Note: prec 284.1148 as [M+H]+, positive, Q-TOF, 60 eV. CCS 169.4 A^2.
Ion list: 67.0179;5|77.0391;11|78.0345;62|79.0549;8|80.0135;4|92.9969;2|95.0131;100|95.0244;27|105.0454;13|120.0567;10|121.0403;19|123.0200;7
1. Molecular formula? C14H13N5O2
2. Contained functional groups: pyridine
3. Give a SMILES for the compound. n1ccccc1-c1noc(-c2ccc(=O)n(CCC)n2)n1
4. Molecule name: 2-propyl-6-[3-(pyridin-2-yl)-1,2,4-oxadiazol-5-yl]-2,3-dihydropyridazin-3-one
